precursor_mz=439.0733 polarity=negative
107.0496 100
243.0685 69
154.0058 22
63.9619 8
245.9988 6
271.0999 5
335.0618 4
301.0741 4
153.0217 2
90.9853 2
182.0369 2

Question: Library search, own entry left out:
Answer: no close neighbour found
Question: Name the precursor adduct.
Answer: [M+HCOO]-
Question: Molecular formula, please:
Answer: C18H19ClN2O4S
Question: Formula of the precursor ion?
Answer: C19H20ClN2O6S-
Question: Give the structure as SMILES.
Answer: Cc1cccc(OCC(=O)Nc2ccc(Cl)c(N3CCCS3(=O)=O)c2)c1
Question: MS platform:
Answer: Orbitrap ID-X
Question: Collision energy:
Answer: NCE 60
